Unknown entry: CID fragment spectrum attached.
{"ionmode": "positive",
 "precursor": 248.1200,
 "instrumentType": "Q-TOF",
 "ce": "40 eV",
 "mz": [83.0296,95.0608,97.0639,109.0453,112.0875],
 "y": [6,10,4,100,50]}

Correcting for [M+H]+, the parent compound comes out at 248.1200 - 1.0073 = 247.1127 Da.
Mass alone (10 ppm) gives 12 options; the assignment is C13H14FN3O, error +2.6 ppm, RDBE 8.
Which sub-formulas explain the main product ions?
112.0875 C5H10N3+, loss of C8H5FO
109.0453 C7H6F+, loss of C6H9N3O; fluorobenzyl
95.0608 C5H7N2+, loss of C8H8FNO
ID: c1(NC(=O)Cc2cccc(F)c2)[nH]nc(C)c1C  FORMULA: C13H14FN3O
